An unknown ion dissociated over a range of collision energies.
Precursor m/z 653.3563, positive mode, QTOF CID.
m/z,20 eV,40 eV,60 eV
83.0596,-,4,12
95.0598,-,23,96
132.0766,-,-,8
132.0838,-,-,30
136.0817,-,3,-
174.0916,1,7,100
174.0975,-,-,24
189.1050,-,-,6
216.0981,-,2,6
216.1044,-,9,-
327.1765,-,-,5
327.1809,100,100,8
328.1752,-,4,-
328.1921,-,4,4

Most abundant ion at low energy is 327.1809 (C18H23N4O2+); at high energy it is 174.0916 (C11H12NO+).
ADDUCT: [2M+H]+
FRAGMENTS: 327.1809 C18H23N4O2+; 174.0916 C11H12NO+; 95.0598 C5H7N2+; 83.0596 C4H7N2+
FORMULA: C18H22N4O2
SMILES: C(C(=O)NCc1cncn1C)C1c2ccccc2CCN1C(C)=O
